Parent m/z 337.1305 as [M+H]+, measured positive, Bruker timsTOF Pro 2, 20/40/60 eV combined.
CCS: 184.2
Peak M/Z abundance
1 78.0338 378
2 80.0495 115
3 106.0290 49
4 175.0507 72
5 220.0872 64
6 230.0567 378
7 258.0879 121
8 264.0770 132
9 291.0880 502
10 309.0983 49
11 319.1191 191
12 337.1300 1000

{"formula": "C18H16N4O3", "smiles": "CCOC(=O)c1ccc(-n2ccnc2)c(NC(=O)c2ccccn2)c1"}
